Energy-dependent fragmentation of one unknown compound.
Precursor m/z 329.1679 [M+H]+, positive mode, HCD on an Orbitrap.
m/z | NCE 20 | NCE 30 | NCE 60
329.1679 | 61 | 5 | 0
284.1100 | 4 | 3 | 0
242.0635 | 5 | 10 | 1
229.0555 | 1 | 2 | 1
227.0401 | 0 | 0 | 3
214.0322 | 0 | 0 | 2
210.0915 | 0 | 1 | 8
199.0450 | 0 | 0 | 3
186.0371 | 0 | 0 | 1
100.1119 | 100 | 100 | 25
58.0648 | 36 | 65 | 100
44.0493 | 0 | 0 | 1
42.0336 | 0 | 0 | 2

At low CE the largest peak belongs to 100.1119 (C6H14N+); by high CE, 58.0648 (C3H8N+) is largest.
- What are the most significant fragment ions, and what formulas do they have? 100.1119 C6H14N+, 58.0648 C3H8N+
- Molecular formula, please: C19H24N2OS
- Compound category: Organoheterocyclic compounds > Benzothiazines > Phenothiazines
- Canonical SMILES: N(C)(C)CC(C)CN1c2ccccc2Sc2ccc(OC)cc21
- Identify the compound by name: Levomepromazine
